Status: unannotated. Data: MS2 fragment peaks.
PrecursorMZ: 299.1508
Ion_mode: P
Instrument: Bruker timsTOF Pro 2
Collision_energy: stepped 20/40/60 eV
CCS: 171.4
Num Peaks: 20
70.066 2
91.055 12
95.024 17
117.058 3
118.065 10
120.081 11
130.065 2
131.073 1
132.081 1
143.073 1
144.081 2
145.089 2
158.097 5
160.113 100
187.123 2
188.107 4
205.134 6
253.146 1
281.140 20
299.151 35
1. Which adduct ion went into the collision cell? [M+H]+
2. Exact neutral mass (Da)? 298.1430
3. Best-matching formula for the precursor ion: C16H19N4O2+
4. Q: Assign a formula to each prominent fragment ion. 281.140 C16H17N4O+; 160.113 C11H14N+; 120.081 C8H10N+; 95.024 C4H3N2O+; 91.055 C7H7+
5. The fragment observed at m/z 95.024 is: C4H3N2O+
6. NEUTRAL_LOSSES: H2O (water) to 281.140
7. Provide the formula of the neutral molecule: C16H18N4O2
8. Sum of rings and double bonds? 10
9. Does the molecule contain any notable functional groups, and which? amide; lactam; benzene ring; pyrazole
10. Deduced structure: Cc1ccc(N2CCCC(NC(=O)c3cc[nH]n3)C2=O)cc1
